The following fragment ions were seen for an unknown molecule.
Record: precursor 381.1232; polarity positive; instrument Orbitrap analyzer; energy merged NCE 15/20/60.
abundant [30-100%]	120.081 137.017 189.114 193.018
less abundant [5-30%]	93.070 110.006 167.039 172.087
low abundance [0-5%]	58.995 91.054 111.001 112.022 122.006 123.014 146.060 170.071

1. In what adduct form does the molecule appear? [M+H]+
2. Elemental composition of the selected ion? C17H17N8OS+
3. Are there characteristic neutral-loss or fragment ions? 91.054 = benzyl/tropylium
4. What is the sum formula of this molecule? C17H16N8OS
5. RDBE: 14
6. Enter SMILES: O=C(NCc1ccccc1Cn1cncn1)Nc1cn[nH]c1-c1nccs1
